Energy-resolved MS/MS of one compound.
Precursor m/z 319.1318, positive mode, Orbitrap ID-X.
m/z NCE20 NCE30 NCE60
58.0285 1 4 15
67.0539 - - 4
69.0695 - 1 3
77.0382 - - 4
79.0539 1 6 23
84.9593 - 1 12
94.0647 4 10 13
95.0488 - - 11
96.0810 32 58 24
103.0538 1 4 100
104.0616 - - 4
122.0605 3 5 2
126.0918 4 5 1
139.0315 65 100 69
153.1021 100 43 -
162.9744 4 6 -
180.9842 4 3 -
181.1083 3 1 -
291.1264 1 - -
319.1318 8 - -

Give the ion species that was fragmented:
[M+H]+
Molecular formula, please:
C16H19ClN4O
Structure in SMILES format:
CC(c1ccc(Cl)cc1)N(C)C(=O)C1CCc2n[nH]nc2C1
